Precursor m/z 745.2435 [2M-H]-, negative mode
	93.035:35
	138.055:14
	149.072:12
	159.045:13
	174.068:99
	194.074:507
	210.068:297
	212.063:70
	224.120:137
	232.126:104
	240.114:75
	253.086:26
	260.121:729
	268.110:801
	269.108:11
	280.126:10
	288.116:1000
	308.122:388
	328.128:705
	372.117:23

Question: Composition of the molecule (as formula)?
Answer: C16H18F3N3O4
Question: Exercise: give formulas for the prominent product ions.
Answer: 328.128 C15H17F3N3O2-, 288.116 C15H15FN3O2-, 194.074 C9H9FN3O-
Question: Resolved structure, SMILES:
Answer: CCc1oc(C(=O)NC(c2c(C)nn(C)c2C)C(F)(F)F)cc1C(=O)O
Question: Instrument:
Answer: Bruker timsTOF Pro 2
Question: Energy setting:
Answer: 60 eV
Question: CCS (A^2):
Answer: 256.6
